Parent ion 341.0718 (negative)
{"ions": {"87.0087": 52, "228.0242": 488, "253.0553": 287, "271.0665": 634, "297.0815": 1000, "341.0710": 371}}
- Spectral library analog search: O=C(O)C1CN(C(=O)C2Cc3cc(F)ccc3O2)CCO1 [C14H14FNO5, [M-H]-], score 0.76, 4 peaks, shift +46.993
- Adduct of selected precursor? [M-H]-
- Which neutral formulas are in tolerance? C16H14N4O3S (+1.2 ppm), C12H18F3N2O2PS (+3.5 ppm), C16H14F4N2S (-6.7 ppm); 102 CHNOPSFCl formulas within 10 ppm
- Identify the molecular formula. C16H14N4O3S
- Identify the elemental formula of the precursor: C16H13N4O3S-
- Enter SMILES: O=C(O)C1CN(c2ncnc3c(-c4ccccc4)nsc23)CCO1
- Name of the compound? 4-{3-phenyl-[1,2]thiazolo[4,5-d]pyrimidin-7-yl}morpholine-2-carboxylic acid
- Instrument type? Bruker timsTOF Pro 2
- CE: 20 eV
- Collision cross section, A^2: 183.0
